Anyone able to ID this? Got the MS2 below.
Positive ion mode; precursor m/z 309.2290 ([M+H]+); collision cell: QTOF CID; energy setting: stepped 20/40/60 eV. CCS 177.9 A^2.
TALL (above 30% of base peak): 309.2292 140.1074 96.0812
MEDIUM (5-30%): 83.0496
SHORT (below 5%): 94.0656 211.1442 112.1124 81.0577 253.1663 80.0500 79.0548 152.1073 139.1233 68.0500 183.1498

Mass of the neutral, [M+H]+ basis: 309.2290 - 1.0073 = 308.2217 Da
Candidates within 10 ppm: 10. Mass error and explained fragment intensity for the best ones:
C9H28N10S -0.6 ppm, 95%
C16H28N4O2 +1.6 ppm, 100%
C9H25FN10O +6.6 ppm, 96%
Assigned: C16H28N4O2; ppm error +1.6; rings + double bonds 5.
Identify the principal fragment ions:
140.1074 C8H14NO+, loss of C8H15N3O
96.0812 C6H10N+, loss of C10H19N3O2
94.0656 C6H8N+, loss of C10H21N3O2
83.0496 C5H7O+, loss of C11H22N4O
The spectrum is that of N-[1-(3-tert-butyl-1,2,4-oxadiazol-5-yl)ethyl]-2-(1-methylpiperidin-4-yl)acetamide, C16H28N4O2, SMILES CC(NC(=O)CC1CCN(C)CC1)c1nc(C(C)(C)C)no1.
